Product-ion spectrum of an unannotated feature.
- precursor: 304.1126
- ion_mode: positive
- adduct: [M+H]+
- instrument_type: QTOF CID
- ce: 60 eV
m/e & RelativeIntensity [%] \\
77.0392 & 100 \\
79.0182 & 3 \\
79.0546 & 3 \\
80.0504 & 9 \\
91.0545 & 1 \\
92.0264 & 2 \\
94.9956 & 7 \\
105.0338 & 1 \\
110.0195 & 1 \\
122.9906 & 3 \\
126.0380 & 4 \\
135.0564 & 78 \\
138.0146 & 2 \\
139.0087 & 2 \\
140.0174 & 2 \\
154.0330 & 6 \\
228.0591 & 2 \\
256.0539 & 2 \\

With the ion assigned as [M+H]+, the free molecule has mass 304.1126 - 1.0073 = 303.1053.
The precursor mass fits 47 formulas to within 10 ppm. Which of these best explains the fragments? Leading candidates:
C15H17N3O2S +3.9 ppm, 100%
C10H18ClN7S +6.7 ppm, 99%
C12H15F2N3O4 +7.5 ppm, 99%
C10H15F2N7S -8.1 ppm, 99%
C10H18ClN7S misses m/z 228.0591; C15H17N3O2S gets it as C12H10N3S+.
best_formula=C15H17N3O2S ppm_error=+3.9 rdbe=9
Taking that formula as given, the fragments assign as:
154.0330 C7H8NOS+, loss of C8H10N2O
135.0564 C7H7N2O+, loss of C8H11NOS
126.0380 C6H8NS+, loss of C9H10N2O2
77.0392 C6H5+, loss of C9H13N3O2S; phenyl
Matched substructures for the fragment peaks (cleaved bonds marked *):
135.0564 *C(=O)c1cc(C2CC2)[nH]n1
Result: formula C15H17N3O2S, SMILES COc1cc(SC)ccc1NC(=O)c1cc(C2CC2)[nH]n1
